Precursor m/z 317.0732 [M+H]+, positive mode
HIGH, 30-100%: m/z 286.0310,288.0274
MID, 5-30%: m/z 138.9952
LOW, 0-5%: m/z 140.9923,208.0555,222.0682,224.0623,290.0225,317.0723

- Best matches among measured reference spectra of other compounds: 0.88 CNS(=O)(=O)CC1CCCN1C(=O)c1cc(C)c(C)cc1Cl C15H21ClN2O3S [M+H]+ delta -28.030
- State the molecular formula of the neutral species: C13H17ClN2O3S
- Key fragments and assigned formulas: 286.0310 C12H13ClNO3S+; 222.0682 C12H13ClNO+; 138.9952 C7H4ClO+
- 2D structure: S(=O)(=O)(CC1CCCN1C(=O)c1cccc(Cl)c1)NC
- MS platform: Bruker timsTOF Pro 2
- Energy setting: 20 eV
- Collision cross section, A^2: 167.1
